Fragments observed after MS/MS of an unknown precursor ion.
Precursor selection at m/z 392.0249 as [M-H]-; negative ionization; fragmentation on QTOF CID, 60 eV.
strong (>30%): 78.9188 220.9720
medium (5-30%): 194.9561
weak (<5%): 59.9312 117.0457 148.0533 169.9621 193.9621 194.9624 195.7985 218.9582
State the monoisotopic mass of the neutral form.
393.0324
Formula, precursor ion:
C16H15BrN3O4-
Determine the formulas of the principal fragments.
220.9720 C9H6BrN2-; 78.9188 Br-
Seeing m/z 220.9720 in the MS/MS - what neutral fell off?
C7H9NO4
Fingerprint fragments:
78.9188 = bromide
Formula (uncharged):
C16H16BrN3O4
RDBE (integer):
10
SMILES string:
c1(-n2cnc(C(=O)N3CCOC(CC(=O)O)C3)c2)ccc(Br)cc1
Which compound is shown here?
2-{4-[1-(4-bromophenyl)-1H-imidazole-4-carbonyl]morpholin-2-yl}acetic acid
